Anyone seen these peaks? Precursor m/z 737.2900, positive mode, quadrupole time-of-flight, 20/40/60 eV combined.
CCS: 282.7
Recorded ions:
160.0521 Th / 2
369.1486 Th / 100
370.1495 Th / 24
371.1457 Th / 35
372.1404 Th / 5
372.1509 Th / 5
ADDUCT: [2M+H]+
NEUTRAL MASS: 368.1404
FORMULA: C20H21ClN4O
SMILES: Cn1nnc2ccc(C(=O)N3CCC(C)(c4cccc(Cl)c4)CC3)cc21
